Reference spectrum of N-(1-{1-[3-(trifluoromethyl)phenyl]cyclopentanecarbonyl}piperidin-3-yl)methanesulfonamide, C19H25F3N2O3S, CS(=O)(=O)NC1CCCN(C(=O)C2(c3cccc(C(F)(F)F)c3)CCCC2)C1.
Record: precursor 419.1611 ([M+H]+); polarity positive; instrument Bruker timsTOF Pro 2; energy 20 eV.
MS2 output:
>30%	179.0855, 213.0891, 419.1617
